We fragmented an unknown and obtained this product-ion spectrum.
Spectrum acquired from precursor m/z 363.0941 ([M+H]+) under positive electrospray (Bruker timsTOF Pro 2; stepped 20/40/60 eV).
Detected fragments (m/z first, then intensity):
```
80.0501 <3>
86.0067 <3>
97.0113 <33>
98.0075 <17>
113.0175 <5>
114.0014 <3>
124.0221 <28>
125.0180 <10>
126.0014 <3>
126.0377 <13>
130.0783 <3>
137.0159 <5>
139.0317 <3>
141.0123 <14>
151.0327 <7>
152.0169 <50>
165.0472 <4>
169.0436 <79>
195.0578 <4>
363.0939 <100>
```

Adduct [M+H]+ -> M = 363.0941 - 1.0073 = 362.0868 Da
Formula: C18H19ClN2O2S, +3.4 ppm, RDBE 10 (one of 131 candidates at 10 ppm).
The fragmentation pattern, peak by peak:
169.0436 C7H9N2OS+, loss of C11H11ClO
152.0169 C7H6NOS+, loss of C11H14ClNO
141.0123 C5H5N2OS+, loss of C13H15ClO
124.0221 C6H6NS+, loss of C12H14ClNO2
98.0075 C4H4NS+, loss of C14H16ClNO2
Which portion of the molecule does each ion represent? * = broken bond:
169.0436 *NC(=O)c1scnc1C1CC1
152.0169 *C(=O)c1scnc1C1CC1
124.0221 *c1scnc1C1CC1
Identity: N-[4-(4-chlorophenyl)oxan-4-yl]-4-cyclopropyl-1,3-thiazole-5-carboxamide, C18H19ClN2O2S, structure O=C(NC1(c2ccc(Cl)cc2)CCOCC1)c1scnc1C1CC1.
